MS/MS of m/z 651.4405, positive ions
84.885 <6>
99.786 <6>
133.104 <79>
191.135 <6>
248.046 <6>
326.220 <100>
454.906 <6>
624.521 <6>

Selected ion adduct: [2M+H]+. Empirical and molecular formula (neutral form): C20H27N3O. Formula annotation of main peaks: 326.220 C20H28N3O+. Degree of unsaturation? 9. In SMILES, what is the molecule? CC(C)c1ccc(C2CCCCN2C(=O)CCc2c[nH]cn2)cc1. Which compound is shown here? 3-(1H-imidazol-4-yl)-1-{2-[4-(propan-2-yl)phenyl]piperidin-1-yl}propan-1-one. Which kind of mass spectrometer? Bruker timsTOF Pro 2. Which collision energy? 60 eV. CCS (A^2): 269.8.
